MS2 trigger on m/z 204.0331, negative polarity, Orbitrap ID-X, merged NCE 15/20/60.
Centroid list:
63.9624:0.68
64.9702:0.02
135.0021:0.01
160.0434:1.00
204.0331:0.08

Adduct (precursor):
[M-H]-
Chemical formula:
C7H11NO4S
What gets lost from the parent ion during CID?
CO2 (carbon dioxide) to 160.0434
In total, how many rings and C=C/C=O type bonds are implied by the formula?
3
Structure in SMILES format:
C1CCN2CCC1(C(=O)O)S2(=O)=O
